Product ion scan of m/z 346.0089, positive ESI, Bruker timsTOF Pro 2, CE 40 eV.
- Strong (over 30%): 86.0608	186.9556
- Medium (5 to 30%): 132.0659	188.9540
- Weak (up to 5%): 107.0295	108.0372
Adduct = [M+H]+
Neutral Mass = 345.0012
Formula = C13H13BrFNO4
Fragments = 186.9556 C7H5BrF+, 132.0659 C5H10NO3+, 86.0608 C4H8NO+
Smiles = O=C(O)C1COCCN1C(=O)Cc1ccc(F)c(Br)c1
